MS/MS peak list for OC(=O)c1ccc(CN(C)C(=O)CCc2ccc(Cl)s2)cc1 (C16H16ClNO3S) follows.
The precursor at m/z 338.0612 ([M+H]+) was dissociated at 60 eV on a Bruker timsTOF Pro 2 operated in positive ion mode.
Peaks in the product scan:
<mass>77.039 79.055 107.050 130.972 135.044 184.035</mass>
<RelativeIntensity>21 5 100 22 18 2</RelativeIntensity>
Ion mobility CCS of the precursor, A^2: 180.6
